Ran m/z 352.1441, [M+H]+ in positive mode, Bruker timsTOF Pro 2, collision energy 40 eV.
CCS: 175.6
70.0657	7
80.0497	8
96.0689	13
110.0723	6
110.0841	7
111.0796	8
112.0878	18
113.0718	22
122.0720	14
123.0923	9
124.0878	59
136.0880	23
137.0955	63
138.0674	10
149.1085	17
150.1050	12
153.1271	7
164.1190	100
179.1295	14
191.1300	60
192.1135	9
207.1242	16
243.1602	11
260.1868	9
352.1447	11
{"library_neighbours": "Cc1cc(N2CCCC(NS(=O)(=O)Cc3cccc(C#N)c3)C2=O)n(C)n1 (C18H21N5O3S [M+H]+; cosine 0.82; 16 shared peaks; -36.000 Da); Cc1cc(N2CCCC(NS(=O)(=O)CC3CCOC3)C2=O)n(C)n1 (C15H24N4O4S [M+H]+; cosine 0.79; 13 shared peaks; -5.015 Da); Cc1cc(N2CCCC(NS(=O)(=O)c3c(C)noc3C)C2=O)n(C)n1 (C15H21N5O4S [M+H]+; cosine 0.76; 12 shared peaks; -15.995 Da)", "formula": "C15H21N5O3S", "precursor_ion": "C15H22N5O3S+", "fragments": "207.1242 C10H15N4O+; 191.1300 C10H15N4+; 164.1190 C9H14N3+; 149.1085 C9H13N2+; 136.0880 C7H10N3+; 124.0878 C6H10N3+; 113.0718 C5H9N2O+; 112.0878 C5H10N3+", "smiles": "Cc1cc(N2CCCC(NS(=O)(=O)CC3(C#N)CC3)C2=O)n(C)n1"}
